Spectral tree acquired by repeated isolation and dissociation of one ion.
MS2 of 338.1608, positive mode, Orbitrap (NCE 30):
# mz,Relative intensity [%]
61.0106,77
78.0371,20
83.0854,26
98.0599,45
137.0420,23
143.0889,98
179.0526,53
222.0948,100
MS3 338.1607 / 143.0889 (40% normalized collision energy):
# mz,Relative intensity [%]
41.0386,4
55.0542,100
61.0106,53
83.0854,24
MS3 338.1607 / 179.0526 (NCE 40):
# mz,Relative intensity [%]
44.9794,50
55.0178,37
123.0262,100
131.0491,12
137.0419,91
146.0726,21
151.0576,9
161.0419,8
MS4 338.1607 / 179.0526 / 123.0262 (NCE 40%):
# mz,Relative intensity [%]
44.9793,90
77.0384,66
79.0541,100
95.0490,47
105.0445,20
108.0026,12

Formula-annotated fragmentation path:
C18H28NOS2+, minus C10H13NOS gives C8H15S+
C18H28NOS2+, minus C8H17NS gives C10H11OS+, minus C3H4O gives C7H7S+
adduct	[M+H]+
formula	C18H27NOS2
smiles	Cc1ccc(SCCC(=O)NCCSC2CCCCC2)cc1
